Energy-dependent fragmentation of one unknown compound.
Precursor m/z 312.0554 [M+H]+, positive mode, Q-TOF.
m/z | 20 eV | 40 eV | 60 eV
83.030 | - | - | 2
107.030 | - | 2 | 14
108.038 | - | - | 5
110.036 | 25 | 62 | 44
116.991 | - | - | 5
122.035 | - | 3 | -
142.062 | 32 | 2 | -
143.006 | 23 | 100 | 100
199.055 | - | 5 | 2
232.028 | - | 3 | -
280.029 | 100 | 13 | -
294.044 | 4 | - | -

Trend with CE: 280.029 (C12H8ClFN3O2+) dominant early, 143.006 (C7H5ClF+) dominant late.
fragments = 280.029 C12H8ClFN3O2+, 143.006 C7H5ClF+, 107.030 C7H4F+
formula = C13H11ClFN3O3
smiles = COC(=O)c1n[nH]cc1NC(=O)Cc1c(F)cccc1Cl
name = methyl 4-[2-(2-chloro-6-fluorophenyl)acetamido]-1H-pyrazole-3-carboxylate
